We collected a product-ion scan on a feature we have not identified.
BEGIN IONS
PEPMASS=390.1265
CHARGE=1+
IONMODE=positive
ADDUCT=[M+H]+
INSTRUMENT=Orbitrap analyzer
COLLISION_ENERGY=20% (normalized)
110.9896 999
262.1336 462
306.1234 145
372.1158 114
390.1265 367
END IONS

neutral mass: 389.1198
precursor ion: C22H20N3O2S+
fragments: 306.1234 C18H16N3O2+, 262.1336 C17H16N3+, 110.9896 C5H3OS+
formula: C22H19N3O2S
rdbe: 15
class: Benzene and substituted derivatives / Anilides
groups: amide, benzene ring, thiophene
smiles: CC(C)c1ccc(NC(=O)c2cccs2)c(-c2nc3ccccc3[nH]c2=O)c1
